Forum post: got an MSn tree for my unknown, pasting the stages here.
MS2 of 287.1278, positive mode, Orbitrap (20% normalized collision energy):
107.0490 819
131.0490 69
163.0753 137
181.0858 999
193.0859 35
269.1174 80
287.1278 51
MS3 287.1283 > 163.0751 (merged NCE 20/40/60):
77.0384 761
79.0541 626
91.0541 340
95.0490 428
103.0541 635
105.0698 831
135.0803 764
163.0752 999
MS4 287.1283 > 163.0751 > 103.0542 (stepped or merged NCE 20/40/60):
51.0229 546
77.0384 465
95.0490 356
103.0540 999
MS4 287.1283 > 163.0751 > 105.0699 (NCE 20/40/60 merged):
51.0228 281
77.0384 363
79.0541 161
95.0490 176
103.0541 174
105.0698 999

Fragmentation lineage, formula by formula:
C17H19O4+ -(C7H8O2)-> C10H11O2+ -(C2H4O2)-> C8H7+
C17H19O4+ -(C7H8O2)-> C10H11O2+ -(C2H2O2)-> C8H9+
1. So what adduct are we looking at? [M+H]+
2. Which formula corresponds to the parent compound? C17H18O4
3. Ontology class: Phenylpropanoids and polyketides > Linear 1,3-diarylpropanoids
4. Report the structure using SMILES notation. COc1cccc(OC)c1C(=O)CCc1ccc(O)cc1
5. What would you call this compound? 1-(2,6-dimethoxyphenyl)-3-(4-hydroxyphenyl)propan-1-one
